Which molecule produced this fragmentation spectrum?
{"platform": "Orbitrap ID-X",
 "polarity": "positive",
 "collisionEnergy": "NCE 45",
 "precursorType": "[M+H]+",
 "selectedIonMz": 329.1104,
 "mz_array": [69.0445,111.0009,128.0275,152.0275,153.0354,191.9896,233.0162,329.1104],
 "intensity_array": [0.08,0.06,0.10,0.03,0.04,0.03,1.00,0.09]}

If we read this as [M+H]+, the neutral should be 329.1104 - 1.0073 = 328.1031 Da.
Taking C13H20N4O2S2 from the 38 candidates at 5 ppm (+1.1 ppm error, RDBE 6).
Product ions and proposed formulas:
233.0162 C6H9N4O2S2+, loss of C7H12
153.0354 C6H7N3S+, loss of C7H14NO2S
Assign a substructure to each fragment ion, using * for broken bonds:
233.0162 *NS(=O)(=O)c1c(C)nc2sc(C)nn12
153.0354 *c1c(C)nc2sc(C)nn12
These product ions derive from Cc1nn2c(S(=O)(=O)NC3CCCCCC3)c(C)nc2s1, molecular formula C13H20N4O2S2.
